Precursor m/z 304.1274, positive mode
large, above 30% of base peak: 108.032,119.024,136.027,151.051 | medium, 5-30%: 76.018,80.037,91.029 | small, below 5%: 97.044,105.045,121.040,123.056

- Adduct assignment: [M+H]+
- Exact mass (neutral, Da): 303.1195
- What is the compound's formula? C13H16F3N3O2
- Identify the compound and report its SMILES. COc1ccc(NC(=O)N2CCCC(C(F)(F)F)C2)cn1
- Annotated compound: N-(6-methoxypyridin-3-yl)-3-(trifluoromethyl)piperidine-1-carboxamide
- Which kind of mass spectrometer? Bruker timsTOF Pro 2
- Energy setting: 60 eV
- Collision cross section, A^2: 165.4
